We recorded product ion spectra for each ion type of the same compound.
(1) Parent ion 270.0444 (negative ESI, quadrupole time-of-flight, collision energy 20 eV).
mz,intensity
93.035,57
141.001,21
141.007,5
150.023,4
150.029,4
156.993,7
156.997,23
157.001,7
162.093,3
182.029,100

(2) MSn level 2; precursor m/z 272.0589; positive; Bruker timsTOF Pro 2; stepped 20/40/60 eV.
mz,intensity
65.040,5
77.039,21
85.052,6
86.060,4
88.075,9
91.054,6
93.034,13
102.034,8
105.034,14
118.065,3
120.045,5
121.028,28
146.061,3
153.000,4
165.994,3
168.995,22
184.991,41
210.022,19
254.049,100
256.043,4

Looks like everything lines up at 271.0517 from 270.0444 as [M-H]-, 271.0516 from 272.0589 as [M+H]+ neutral.
Question: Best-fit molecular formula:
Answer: C11H13NO5S
Question: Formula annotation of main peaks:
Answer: from the [M+H]+ precursor, 254.049 C11H12NO4S+, 184.991 C7H5O4S+, 168.995 C7H5O3S+, 121.028 C7H5O2+, 77.039 C6H5+
Question: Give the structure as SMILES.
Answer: O=C(O)c1ccccc1S(=O)(=O)N1CCOCC1
